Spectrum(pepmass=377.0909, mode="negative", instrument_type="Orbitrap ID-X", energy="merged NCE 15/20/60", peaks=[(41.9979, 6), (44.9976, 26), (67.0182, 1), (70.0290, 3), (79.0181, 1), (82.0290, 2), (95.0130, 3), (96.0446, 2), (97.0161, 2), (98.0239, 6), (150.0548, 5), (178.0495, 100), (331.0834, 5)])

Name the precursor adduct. [M+HCOO]-. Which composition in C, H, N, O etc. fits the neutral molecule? C17H17ClN2O3. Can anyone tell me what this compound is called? 1-(3-chloro-4-methylphenyl)-N-(furan-2-ylmethyl)-5-oxopyrrolidine-3-carboxamide. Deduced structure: c1(CNC(=O)C2CC(=O)N(c3ccc(C)c(Cl)c3)C2)ccco1.
